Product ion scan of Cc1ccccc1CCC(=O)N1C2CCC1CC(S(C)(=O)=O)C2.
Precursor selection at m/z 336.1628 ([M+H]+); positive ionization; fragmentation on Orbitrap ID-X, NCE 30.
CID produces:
mz,intensity,formula
105.0697,6,C8H9+
110.0963,7,C7H12N+
119.0853,18,C9H11+
190.0895,100,C8H16NO2S+
336.1624,17,C18H26NO3S+
